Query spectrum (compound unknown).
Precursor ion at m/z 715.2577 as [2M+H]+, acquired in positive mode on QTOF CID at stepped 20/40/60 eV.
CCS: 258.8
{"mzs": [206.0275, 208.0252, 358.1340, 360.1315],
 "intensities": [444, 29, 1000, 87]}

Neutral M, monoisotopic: 357.1259. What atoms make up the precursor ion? C34H39N10O4S2+. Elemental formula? C17H19N5O2S. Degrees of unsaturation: 11. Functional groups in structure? amide, lactam, thioether, benzene ring, pyrrolidine. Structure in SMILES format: Cc1nc(C2CCN(C(=O)c3ccc4c(c3)NC(=O)C(C)S4)C2)n[nH]1.
